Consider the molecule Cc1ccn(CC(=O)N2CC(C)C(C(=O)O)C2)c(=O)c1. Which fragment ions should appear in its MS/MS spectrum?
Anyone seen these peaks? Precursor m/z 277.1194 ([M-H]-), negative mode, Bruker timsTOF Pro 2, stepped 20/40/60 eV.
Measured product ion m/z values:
277.120 71 C14H17N2O4-
233.129 100 C13H17N2O2-
128.072 42 C6H10NO2-
122.061 94 C7H8NO-
108.046 17 C6H6NO-
92.051 5 C6H6N-
CCS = 169.9
